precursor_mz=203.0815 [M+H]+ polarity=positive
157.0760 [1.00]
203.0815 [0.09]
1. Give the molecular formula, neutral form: C11H10N2O2
2. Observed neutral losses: CH2O2 (formic acid (or H2O + CO)) to 157.0760
3. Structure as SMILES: O=C(O)Cc1ccn(-c2ccccc2)n1
4. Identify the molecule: 2-(1-phenyl-1H-pyrazol-3-yl)acetic acid
5. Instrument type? Orbitrap ID-X
6. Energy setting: 20% (normalized)
